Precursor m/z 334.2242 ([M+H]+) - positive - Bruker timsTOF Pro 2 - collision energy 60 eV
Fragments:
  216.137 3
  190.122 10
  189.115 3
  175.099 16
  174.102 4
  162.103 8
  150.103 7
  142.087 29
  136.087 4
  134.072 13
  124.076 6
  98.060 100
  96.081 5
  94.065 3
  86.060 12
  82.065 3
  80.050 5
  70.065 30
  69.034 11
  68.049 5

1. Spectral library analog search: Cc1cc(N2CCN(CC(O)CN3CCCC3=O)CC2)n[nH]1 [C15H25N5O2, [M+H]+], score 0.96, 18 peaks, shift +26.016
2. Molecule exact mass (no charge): 333.2165
3. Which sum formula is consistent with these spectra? C17H27N5O2
4. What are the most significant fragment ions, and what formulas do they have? 175.099 C9H11N4+, 142.087 C7H12NO2+, 134.072 C7H8N3+, 98.060 C5H8NO+, 70.065 C4H8N+
5. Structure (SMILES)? O=C1CCCN1CC(O)CN1CCN(c2cc(C3CC3)n[nH]2)CC1
